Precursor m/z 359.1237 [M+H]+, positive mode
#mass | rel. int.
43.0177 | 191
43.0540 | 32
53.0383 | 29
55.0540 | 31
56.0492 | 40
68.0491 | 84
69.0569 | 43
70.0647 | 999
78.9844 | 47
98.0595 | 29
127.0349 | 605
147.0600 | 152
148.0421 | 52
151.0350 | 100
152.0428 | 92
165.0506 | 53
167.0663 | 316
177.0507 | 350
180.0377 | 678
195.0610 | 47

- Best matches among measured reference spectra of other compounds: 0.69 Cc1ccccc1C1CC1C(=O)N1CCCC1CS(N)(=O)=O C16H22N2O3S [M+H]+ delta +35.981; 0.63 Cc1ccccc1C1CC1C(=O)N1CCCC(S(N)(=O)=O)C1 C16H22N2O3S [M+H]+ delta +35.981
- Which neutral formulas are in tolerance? C14H14F4N6O (-0.3 ppm), C16H20F2N2O3S (+0.4 ppm), C9H20F2N8OS2 (-1.5 ppm), C15H19FN2O7 (-3.4 ppm); 50 CHNOPSFCl formulas within 5 ppm
- Formula: C16H20F2N2O3S
- What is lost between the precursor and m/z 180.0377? C6H15N2O2S
- Structural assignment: CC1(c2ccc(F)c(F)c2)CC1C(=O)NC1CC(NS(C)(=O)=O)C1
- MS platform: Orbitrap ID-X
- CE: NCE 60
